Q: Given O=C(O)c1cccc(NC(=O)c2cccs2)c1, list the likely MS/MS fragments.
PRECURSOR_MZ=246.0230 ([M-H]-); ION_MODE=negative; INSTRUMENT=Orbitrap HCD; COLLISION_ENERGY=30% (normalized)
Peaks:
>30%:
82.9960 [C4H3S-] 92.0505 [C6H6N-] 162.0194 [C8H4NO3-] 202.0328 [C11H8NOS-]
5-30%:
41.9984 [CNO-] 118.0298 [C7H4NO-] 126.0018 [C5H4NOS-] 246.0227 [C12H8NO3S-]
